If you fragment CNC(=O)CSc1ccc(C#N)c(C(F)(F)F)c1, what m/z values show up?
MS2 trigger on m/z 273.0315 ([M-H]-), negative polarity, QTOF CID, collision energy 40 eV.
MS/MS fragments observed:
#m/z  I
150.0162  14
155.9914  6
170.0225  100
175.9975  8
184.0394  2
193.9883  18
196.0040  18
201.9943  6
213.9951  9
215.0022  15
216.0099  12
